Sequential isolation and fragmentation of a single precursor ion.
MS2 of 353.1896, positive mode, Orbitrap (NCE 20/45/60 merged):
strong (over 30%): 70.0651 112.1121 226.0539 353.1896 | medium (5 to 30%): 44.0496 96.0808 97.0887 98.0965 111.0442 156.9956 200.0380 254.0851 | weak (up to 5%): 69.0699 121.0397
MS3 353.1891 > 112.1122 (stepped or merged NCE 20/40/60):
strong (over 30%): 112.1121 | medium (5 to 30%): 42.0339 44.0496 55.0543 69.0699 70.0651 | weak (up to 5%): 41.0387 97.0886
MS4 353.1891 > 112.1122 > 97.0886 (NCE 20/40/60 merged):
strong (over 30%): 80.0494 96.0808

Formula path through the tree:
C18H29N2O3S+ -(C11H15NO3S)-> C7H14N+ -(CH3)-> C6H11N+
1. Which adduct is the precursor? [M+H]+
2. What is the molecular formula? C18H28N2O3S
3. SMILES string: CC1CCN(CCC2CCCN2S(=O)(=O)c2cccc(O)c2)CC1
